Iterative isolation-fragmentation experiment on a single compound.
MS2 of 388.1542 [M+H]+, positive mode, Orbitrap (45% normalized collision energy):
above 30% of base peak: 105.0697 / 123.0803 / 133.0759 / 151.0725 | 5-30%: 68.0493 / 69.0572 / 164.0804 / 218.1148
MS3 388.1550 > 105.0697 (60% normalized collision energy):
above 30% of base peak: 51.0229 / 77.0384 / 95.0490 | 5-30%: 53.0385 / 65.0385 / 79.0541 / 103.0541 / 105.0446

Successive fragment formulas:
C17H22N7O2S+ -(C9H13N7O2S)-> C8H9+
1. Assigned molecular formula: C17H21N7O2S
2. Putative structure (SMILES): Cc1ccc(S(=O)(=O)N2CCN(c3ncnc4c3nnn4C)CC2)c(C)c1
